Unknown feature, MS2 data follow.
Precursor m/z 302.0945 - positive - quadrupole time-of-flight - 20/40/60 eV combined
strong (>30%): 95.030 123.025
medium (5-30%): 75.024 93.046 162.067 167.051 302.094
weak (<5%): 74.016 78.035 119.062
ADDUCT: [M+H]+
NEUTRAL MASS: 301.0863
PRECURSOR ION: C15H13FN3O3+
FRAGMENTS: 167.051 C9H8FO2+, 123.025 C7H4FO+, 95.030 C6H4F+
FORMULA: C15H12FN3O3
RDBE: 11
GROUPS: ester; benzene ring; pyridine; aryl fluoride
NAME: 2-{3-oxo-2H,3H-[1,2,4]triazolo[4,3-a]pyridin-2-yl}ethyl 3-fluorobenzoate
SMILES: O=C(OCCn1nc2ccccn2c1=O)c1cccc(F)c1
